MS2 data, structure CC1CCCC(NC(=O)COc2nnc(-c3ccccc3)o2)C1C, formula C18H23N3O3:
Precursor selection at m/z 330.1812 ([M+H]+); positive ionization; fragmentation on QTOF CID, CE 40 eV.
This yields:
strong (>30%): 131.0610 [C8H7N2+] 104.0499 69.0702 [C5H9+]
medium (5-30%): 175.0503 [C9H7N2O2+] 148.0869 111.1172 [C8H15+]
weak (<5%): 176.0819 [C9H10N3O+] 163.0508 [C8H7N2O2+] 122.0609 [C7H8NO+] 119.0606 [C7H7N2+] 105.0333 77.0392 [C6H5+]
Ion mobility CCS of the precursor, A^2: 184.9
